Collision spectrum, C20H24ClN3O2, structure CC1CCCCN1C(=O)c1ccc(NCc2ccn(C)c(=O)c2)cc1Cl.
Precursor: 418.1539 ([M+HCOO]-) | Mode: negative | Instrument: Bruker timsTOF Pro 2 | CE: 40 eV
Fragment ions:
m/z:
372.148 336.172 108.046 211.088 251.096 309.166 279.148 307.150
Height:
100 47 28 16 7 3 3 2
label:
[C20H23ClN3O2-] [C20H22N3O2-] [C6H6NO-] [C13H11N2O-] [C13H16ClN2O-] - - -
CCS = 208.9
